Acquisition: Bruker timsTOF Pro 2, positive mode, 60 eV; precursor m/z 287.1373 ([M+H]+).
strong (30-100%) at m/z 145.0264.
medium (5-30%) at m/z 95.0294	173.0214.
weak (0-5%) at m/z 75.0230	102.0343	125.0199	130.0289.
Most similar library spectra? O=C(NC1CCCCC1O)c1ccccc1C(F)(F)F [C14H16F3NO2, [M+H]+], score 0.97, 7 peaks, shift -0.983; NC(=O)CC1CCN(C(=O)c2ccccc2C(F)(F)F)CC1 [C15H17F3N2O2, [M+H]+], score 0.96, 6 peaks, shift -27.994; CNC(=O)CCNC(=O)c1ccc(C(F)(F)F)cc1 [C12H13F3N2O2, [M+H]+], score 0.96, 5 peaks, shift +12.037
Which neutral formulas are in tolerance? C16H21ClF2 (+0.1 ppm), C11H18F4N2O2 (-1.5 ppm), C14H17F3N2O (+2.5 ppm), C12H14N8O (+3.4 ppm), C10H24Cl2N4O (-9.4 ppm); 29 CHNOPSFCl formulas within 10 ppm
Top-ranked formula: C14H17F3N2O
Substructure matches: amide; secondary amine; benzene ring; piperidine; trifluoromethyl
Exam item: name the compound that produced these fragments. N-methyl-1-[2-(trifluoromethyl)benzoyl]piperidin-4-amine
Inferred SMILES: c1(C(F)(F)F)ccccc1C(=O)N1CCC(NC)CC1
